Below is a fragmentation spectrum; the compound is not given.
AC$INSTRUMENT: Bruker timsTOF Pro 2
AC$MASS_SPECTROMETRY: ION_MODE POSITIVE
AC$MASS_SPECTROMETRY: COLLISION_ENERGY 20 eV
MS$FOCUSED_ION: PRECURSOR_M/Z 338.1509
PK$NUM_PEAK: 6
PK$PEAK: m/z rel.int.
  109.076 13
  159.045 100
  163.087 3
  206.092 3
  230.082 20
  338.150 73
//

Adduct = [M+H]+
Fragments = 230.082 C13H12NO3+, 159.045 C10H7O2+, 109.076 C6H9N2+
Formula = C19H19N3O3
Rdbe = 12
Groups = amide, benzene ring, pyridine
Smiles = O=C(CCNC(=O)C1=Cc2ccccc2OC1)NCc1ccncc1
